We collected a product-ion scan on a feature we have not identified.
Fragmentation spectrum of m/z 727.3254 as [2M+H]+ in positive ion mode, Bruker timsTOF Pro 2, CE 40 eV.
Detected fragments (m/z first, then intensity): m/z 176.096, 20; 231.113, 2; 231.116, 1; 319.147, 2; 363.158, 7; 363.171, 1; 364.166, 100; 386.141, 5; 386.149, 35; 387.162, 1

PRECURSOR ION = C42H43N6O6+
FORMULA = C21H21N3O3
GROUPS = lactam; imide; aniline nitrogen; benzene ring
SMILES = c1cccc(CN2C(=O)CC(Nc3ccc(N4CCCC4=O)cc3)C2=O)c1
NAME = 1-benzyl-3-{[4-(2-oxopyrrolidin-1-yl)phenyl]amino}pyrrolidine-2,5-dione
